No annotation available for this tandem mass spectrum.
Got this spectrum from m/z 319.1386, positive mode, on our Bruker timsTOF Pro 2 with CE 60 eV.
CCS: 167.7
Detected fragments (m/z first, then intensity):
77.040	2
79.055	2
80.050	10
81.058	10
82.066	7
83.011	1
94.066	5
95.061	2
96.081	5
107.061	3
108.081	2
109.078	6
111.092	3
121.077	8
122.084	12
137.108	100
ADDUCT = [M+H]+
FORMULA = C13H17F3N4O2
SMILES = Cc1nn(C)c(C)c1C(C)c1nc(COCC(F)(F)F)no1
NAME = 3-[(2,2,2-trifluoroethoxy)methyl]-5-[1-(1,3,5-trimethyl-1H-pyrazol-4-yl)ethyl]-1,2,4-oxadiazole
